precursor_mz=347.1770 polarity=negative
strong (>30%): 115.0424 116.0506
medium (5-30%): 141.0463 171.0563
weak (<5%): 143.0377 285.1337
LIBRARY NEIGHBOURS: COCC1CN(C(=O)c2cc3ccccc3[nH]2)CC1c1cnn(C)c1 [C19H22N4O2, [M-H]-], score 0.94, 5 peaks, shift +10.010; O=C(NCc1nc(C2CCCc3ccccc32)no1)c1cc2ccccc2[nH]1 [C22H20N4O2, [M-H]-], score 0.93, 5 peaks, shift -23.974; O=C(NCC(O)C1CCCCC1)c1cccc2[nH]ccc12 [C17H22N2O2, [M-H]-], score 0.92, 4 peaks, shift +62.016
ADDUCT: [M-H]-
CANDIDATE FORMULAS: C22H24N2O2 (+1.4 ppm), C12H25FN8OS (-3.8 ppm), C17H30FO4P (-6.6 ppm); 41 CHNOPSFCl formulas within 10 ppm
FORMULA: C22H24N2O2
FRAGMENTS: 171.0563 C10H7N2O-, 143.0377 C9H5NO-, 141.0463 C9H5N2-, 116.0506 C8H6N-, 115.0424 C8H5N-
SMILES: c1(CC#N)ccc(C(=O)NCC2CCCOC2c2ccc(C)cc2)cc1
INSTRUMENT: Bruker timsTOF Pro 2
COLLISION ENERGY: 60 eV
CCS: 190.3
